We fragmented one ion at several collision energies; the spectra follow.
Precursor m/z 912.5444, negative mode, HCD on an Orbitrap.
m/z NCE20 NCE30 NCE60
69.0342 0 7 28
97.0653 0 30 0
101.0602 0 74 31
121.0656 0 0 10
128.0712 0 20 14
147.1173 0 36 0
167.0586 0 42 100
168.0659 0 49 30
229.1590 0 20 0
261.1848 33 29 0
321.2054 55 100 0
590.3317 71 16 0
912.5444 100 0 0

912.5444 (C51H78NO13-) is most intense at low collision energy but is overtaken by 167.0586 (C8H9NO3-) at high collision energy.
1. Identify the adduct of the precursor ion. [M-H]-
2. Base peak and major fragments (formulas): 590.3317 C32H48NO9-, 321.2054 C19H29O4-, 168.0659 C8H10NO3-, 167.0586 C8H9NO3-, 128.0712 C6H10NO2-, 101.0602 C5H9O2-, 97.0653 C6H9O-, 69.0342 C4H5O-
3. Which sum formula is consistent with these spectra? C51H79NO13
4. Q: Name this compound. Seco Rapamycin
5. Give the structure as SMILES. C(O)(C(C)=CC(C)C(=O)C=CC(C)CC1CCC(O)C(OC)C1)C(OC)C(=O)C(C)CC(C)C=CC=CC=C(C)C(CC1CCC(C)C(O)(C(=O)C(=O)N2CCCCC2C(=O)O)O1)OC
